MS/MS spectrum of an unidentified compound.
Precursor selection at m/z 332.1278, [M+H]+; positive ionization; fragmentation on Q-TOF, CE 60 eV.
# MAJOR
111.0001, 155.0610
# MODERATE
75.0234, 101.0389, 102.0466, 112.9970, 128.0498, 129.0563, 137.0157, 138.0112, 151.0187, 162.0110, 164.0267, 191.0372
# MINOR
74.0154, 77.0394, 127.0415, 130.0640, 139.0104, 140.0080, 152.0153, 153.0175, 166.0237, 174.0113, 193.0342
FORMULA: C16H18ClN5O
SMILES: c1(Cl)ccc(-n2cc(CNc3nnc(CCCC)o3)cn2)cc1
